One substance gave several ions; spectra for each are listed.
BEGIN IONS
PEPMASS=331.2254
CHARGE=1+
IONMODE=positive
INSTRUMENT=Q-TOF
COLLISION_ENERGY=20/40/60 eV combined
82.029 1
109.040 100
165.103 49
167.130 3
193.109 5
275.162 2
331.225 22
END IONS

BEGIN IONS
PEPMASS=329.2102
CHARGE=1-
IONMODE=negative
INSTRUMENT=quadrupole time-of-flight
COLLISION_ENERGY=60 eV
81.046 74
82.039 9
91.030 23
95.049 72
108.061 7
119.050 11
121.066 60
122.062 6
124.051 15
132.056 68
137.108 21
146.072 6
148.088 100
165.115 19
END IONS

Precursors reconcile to 330.2181 from 331.2254 as [M+H]+; 330.2175 from 329.2102 as [M-H]-.
1. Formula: C17H26N6O
2. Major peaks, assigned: from the [M+H]+ precursor, 193.109 C9H13N4O+, 165.103 C9H13N2O+, 109.040 C5H5N2O+
3. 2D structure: Cc1nc(C2CCCCN2C(=O)c2cn(C(C)(C)C)nc2C)n[nH]1
